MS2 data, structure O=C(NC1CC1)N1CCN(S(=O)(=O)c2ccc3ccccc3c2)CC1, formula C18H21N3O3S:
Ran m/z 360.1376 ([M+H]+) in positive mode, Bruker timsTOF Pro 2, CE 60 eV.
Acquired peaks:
mz,intensity,formula
77.0388,2,C6H5+
85.0764,11,C4H9N2+
126.0467,2,C10H6+
127.0547,100,C10H7+
155.0609,2,
